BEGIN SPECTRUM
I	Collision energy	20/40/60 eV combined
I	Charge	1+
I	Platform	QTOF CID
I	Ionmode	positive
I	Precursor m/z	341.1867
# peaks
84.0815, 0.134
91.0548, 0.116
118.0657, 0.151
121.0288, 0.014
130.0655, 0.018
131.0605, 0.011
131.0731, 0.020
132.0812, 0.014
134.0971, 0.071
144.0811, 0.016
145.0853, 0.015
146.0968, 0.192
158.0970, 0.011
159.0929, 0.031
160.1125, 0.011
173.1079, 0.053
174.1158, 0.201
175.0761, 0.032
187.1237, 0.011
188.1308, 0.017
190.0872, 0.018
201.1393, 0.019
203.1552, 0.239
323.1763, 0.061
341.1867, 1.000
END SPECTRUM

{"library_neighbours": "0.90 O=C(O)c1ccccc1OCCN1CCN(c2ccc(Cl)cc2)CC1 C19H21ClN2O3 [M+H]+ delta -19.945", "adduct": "[M+H]+", "formula": "C20H24N2O3", "neutral_losses": "H2O (water) to 323.1763", "smiles": "N1(c2cccc(C)c2)CCN(CCOc2ccccc2C(=O)O)CC1"}
